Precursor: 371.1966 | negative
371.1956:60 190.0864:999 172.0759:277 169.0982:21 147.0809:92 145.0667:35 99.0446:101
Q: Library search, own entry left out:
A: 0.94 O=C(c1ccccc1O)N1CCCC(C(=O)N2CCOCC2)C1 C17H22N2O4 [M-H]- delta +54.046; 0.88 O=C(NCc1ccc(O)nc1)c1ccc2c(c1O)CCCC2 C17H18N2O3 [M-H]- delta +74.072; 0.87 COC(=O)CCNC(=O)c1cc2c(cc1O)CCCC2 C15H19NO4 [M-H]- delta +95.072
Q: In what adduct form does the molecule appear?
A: [M-H]-
Q: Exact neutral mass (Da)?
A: 372.2049
Q: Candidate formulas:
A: C21H31ClF2O (+2.0 ppm), C20H31F2O2P (+2.4 ppm), C21H28N2O4 (-2.8 ppm); 54 CHNOPSFCl formulas within 10 ppm
Q: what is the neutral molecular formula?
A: C21H28N2O4
Q: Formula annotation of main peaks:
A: 190.0864 C11H12NO2-, 172.0759 C11H10NO-, 147.0809 C10H11O-, 145.0667 C10H9O-, 99.0446 C5H7O2-
Q: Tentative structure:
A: O=C(c1cc2c(cc1O)CCCC2)N1CCCC(C(=O)N2CCOCC2)C1
Q: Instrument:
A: Bruker timsTOF Pro 2
Q: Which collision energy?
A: 40 eV
Q: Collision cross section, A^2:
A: 201.9
